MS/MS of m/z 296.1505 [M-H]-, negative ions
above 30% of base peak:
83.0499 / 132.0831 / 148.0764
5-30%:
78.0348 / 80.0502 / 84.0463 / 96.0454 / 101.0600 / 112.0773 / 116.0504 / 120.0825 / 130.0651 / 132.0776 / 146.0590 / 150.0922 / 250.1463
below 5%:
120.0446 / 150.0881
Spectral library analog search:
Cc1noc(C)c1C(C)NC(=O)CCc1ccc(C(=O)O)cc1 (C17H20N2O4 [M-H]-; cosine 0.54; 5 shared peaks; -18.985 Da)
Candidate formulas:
C15H23NO5 (+0.5 ppm), C8H23N7O3S (-1.8 ppm), C16H24FNOS (+5.1 ppm), C13H28FNOS2 (-6.3 ppm); 18 CHNOPSFCl formulas within 10 ppm
Elemental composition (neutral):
C15H23NO5
Substructure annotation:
carboxylic acid; amide; piperidine
Please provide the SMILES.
O=C(O)C1(C(=O)N2CCC(OCC3CCCO3)CC2)CC1
Compound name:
1-{4-[(oxolan-2-yl)methoxy]piperidine-1-carbonyl}cyclopropane-1-carboxylic acid
Instrument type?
Bruker timsTOF Pro 2
CE:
40 eV
Collision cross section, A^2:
188.0
